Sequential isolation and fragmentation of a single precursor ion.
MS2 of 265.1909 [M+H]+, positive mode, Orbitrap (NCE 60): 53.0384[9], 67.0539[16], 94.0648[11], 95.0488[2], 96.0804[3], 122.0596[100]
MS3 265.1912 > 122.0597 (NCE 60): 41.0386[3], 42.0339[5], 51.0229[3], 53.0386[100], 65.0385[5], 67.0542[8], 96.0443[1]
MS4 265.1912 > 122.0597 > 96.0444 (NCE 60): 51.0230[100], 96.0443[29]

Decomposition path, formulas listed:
C15H25N2O2+ -(C8H17NO)-> C7H8NO+ -(C2H2)-> C5H6NO+
Question: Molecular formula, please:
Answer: C15H24N2O2
Question: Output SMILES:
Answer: Cc1ccc(C(=O)NCC2(O)CCCCCC2)n1C
